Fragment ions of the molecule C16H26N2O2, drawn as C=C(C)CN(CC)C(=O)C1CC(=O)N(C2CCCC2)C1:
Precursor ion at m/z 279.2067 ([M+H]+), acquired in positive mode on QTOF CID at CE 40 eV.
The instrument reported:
over 30%: 98.0970 100.1124 | 5 to 30%: 69.0700 84.0445 84.0804 93.0701 122.0966 154.1229 182.1178 | up to 5%: 72.0810 108.0810 136.0762 136.1143 164.1070
CCS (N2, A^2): 169.4
